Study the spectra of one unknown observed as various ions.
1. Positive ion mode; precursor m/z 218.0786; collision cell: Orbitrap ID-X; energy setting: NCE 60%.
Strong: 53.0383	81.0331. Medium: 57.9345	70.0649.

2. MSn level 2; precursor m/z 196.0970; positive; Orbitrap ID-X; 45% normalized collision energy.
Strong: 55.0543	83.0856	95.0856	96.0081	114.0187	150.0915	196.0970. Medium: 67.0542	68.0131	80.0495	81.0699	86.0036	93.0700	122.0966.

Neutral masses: 195.0894 from 218.0786 as [M+Na]+, 195.0897 from 196.0970 as [M+H]+.
What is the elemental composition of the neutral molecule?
C10H13NO3
Top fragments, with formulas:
from the [M+H]+ precursor, 150.0915 C9H12NO+; 114.0187 C4H4NO3+; 96.0081 C4H2NO2+; 83.0856 C6H11+; 55.0543 C4H7+
Putative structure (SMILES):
O=C(O)c1coc(C2CCCCC2)n1
What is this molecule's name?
2-Cyclohexyl-oxazole-4-carboxylic acid
